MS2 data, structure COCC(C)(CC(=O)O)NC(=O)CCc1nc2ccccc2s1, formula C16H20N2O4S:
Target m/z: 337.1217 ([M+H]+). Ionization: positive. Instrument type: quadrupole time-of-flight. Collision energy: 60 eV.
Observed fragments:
high: m/z 109.0114 148.0224 [C8H6NS+] 162.0379 [C9H8NS+]
mid: m/z 104.0501 136.0226 [C7H6NS+] 190.0330 [C10H8NOS+]
low: m/z 111.0068 [C5H3O3+] 121.0118 150.0188 164.0343
Collision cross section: 177.5
